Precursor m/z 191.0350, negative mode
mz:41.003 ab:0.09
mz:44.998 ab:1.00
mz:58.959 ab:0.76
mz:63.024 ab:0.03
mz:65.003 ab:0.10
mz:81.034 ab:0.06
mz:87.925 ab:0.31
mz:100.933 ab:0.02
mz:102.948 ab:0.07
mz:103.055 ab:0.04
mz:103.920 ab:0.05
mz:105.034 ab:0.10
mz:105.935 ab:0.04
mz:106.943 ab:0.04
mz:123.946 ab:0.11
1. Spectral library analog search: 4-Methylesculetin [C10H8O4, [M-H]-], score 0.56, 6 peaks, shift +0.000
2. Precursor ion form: [M-H]-
3. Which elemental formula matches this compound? C10H8O4
4. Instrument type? Orbitrap ID-X
5. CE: NCE 60
